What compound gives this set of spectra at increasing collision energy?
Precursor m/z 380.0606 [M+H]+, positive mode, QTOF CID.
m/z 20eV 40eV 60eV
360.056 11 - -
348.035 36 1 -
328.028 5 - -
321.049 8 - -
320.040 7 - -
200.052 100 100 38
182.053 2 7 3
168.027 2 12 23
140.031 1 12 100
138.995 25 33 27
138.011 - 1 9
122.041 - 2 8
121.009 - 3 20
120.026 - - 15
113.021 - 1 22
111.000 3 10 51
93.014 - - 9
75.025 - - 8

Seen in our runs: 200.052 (C9H8F2NO2+) tops the low-energy scan, 140.031 (C7H4F2N+) tops the high-energy scan.
{"fragments": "360.056 C17H12ClFN3O3+, 348.035 C16H9ClF2N3O2+, 200.052 C9H8F2NO2+, 168.027 C8H4F2NO+, 140.031 C7H4F2N+, 121.009 C7H2FO+, 113.021 C6H3F2+", "formula": "C17H12ClF2N3O3", "smiles": "COC(=O)c1cc(NCc2noc(-c3cccc(Cl)c3)n2)c(F)cc1F"}
